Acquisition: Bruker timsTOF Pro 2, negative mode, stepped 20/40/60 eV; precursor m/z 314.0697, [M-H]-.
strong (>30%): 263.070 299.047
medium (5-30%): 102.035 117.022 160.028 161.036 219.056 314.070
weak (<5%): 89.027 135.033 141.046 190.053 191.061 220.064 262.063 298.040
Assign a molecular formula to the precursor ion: C16H13ClN3O2-
Neutral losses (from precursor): CH3 (a methyl radical) to 299.047
Molecular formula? C16H14ClN3O2
Structure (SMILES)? O(C)c1c(NCc2cccc(C#N)c2)cc(Cl)cc1C(N)=O
